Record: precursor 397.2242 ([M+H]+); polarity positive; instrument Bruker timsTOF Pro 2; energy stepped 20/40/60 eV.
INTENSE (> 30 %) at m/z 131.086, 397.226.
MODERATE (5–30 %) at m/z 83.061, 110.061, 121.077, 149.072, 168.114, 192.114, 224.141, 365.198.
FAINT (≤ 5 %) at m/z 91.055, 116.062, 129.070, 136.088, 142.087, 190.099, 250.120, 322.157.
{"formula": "C22H28N4O3", "fragments": "149.072 C8H9N2O+, 131.086 C10H11+, 121.077 C7H9N2+", "diagnostic_ions": "91.055 = benzyl/tropylium", "rdbe": "11", "smiles": "COCCN1C(=O)CC(C(=O)NCc2ccc3c(c2)CCC3)C1c1nccn1C"}
